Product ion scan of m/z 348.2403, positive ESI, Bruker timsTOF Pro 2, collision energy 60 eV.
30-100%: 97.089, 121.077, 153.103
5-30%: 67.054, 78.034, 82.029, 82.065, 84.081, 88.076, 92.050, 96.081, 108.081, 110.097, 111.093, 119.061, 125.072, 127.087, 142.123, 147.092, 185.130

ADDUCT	[M+H]+
FORMULA	C18H29N5O2
GROUPS	methoxy; tertiary amine; aniline nitrogen; urea; pyridine; piperazine; pyrrolidine
SMILES	C1CCC(CNC(=O)N2CCN(c3ccccn3)CC2)N1CCOC
